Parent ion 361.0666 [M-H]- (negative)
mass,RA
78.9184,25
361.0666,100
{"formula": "C16H19BrN4O", "diagnostic_ions": "78.9184 = bromide", "smiles": "CCN1CCN(C(=O)c2cc(-c3ccc(Br)cc3)n[nH]2)CC1", "name": "1-[3-(4-BROMOPHENYL)-1H-PYRAZOLE-5-CARBONYL]-4-ETHYLPIPERAZINE", "instrument": "Orbitrap ID-X", "collision_energy": "merged NCE 20/60"}
